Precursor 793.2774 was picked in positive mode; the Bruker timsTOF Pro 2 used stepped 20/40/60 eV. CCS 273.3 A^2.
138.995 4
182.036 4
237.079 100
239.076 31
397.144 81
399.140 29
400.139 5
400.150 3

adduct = [2M+H]+
formula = C21H21ClN4O2
smiles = Cc1ccccc1-c1nnc(CN2CCN(C(=O)c3cccc(Cl)c3)CC2)o1
